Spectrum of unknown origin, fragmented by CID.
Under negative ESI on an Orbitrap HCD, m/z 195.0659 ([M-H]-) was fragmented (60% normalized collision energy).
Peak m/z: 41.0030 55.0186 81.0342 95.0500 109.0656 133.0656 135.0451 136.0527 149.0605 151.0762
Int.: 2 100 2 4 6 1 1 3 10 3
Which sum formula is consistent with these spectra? C10H12O4
Any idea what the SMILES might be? Cc1c(C)c(C(=O)O)c(O)c(C)c1O
Name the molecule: 2,4-dihydroxy-3,5,6-trimethylbenzoic acid
